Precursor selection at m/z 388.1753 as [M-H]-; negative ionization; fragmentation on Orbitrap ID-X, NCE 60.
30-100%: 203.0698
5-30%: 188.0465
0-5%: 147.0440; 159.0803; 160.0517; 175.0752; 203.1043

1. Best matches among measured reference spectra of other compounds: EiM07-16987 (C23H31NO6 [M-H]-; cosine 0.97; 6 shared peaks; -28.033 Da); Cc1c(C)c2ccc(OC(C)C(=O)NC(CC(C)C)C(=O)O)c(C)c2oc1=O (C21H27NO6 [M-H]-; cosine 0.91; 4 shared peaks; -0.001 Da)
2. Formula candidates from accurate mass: C15H28N5O5P (-0.6 ppm), C14H24FN7O5 (+0.7 ppm), C13H31N3O8S (-1.6 ppm), C21H27NO6 (-3.2 ppm), C13H28FN3O9 (+4.2 ppm); 36 CHNOPSFCl formulas within 5 ppm
3. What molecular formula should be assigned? C21H27NO6
4. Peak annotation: 203.0698 C12H11O3-, 188.0465 C11H8O3-, 160.0517 C10H8O2-, 159.0803 C11H11O-
5. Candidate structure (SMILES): CCc1cc(=O)oc2c(C)c(OC(C)C(=O)NC(CC(C)C)C(=O)O)ccc12
6. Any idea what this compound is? EiM07-16861
